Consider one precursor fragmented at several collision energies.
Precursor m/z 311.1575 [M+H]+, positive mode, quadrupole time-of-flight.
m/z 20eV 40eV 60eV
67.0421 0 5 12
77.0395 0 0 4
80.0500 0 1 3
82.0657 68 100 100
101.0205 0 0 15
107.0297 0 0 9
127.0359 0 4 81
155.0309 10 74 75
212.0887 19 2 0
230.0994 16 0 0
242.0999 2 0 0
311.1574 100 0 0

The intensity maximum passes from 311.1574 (C16H21F2N2O2+) at low energy to 82.0657 (C5H8N+) at high energy.
What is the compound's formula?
C16H20F2N2O2
Resolved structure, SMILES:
Cc1cc(F)c(C(=O)N2CC(C)OC3(CCNC3)C2)cc1F
